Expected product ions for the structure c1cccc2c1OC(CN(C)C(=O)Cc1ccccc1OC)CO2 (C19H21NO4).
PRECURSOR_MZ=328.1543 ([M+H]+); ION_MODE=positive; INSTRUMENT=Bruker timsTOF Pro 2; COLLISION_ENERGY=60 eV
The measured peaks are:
| mass/charge | height | Ion |
| ---: | ---: | ---: |
| 65.039 | 5 | C5H5+ |
| 77.039 | 5 | C6H5+ |
| 91.054 | 100 | C7H7+ |
| 93.070 | 5 | C7H9+ |
| 103.054 | 2 | C8H7+ |
| 121.029 | 2 | C7H5O2+ |
| 121.065 | 12 | C8H9O+ |
Collision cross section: 170.8
